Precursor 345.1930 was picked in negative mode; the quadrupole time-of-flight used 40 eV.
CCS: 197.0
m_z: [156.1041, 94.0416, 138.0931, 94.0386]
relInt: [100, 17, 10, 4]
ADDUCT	[M-H]-
FORMULA	C18H26N4O3
PRECURSOR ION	C18H25N4O3-
FRAGMENTS	156.1041 C8H14NO2-, 138.0931 C8H12NO-, 94.0416 C4H4N3-
SMILES	O=C(O)CCC1CCCCN1C(=O)C1CCN(c2cnccn2)CC1
NAME	3-{1-[1-(pyrazin-2-yl)piperidine-4-carbonyl]piperidin-2-yl}propanoic acid
